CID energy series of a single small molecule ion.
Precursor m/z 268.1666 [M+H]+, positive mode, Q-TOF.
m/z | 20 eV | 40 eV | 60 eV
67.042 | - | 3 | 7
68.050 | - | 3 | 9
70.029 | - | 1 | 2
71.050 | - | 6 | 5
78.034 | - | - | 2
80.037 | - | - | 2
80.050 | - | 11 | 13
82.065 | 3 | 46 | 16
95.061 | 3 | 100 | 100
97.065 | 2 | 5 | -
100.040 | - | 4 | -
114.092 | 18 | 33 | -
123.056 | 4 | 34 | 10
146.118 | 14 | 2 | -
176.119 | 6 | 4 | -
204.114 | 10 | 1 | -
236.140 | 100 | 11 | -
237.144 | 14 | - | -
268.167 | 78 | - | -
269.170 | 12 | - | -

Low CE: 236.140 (C12H18N3O2+) most intense. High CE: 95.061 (C5H7N2+) most intense.
{"fragments": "236.140 C12H18N3O2+, 204.114 C11H14N3O+, 146.118 C7H16NO2+, 123.056 C6H7N2O+, 114.092 C6H12NO+, 95.061 C5H7N2+, 82.065 C5H8N+, 80.050 C5H6N+", "formula": "C13H21N3O3", "smiles": "COCC1CC(OC)CN1C(=O)Cc1ccnn1C"}
